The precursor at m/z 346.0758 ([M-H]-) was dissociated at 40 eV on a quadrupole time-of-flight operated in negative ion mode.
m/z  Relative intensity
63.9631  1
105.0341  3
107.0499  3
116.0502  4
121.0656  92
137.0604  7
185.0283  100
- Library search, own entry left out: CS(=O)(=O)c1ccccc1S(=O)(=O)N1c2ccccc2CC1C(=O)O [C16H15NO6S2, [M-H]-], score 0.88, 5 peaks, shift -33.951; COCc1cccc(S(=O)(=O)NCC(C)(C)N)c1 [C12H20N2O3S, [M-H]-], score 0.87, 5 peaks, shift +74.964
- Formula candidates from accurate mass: C17H17NO5S (+1.0 ppm), C15H19F2NO2S2 (+1.6 ppm), C9H21N3O7S2 (+2.8 ppm); 85 CHNOPSFCl formulas within 10 ppm
- What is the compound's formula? C17H17NO5S
- What's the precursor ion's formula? C17H16NO5S-
- Structure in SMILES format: COCc1ccc(S(=O)(=O)N2c3ccccc3CC2C(=O)O)cc1
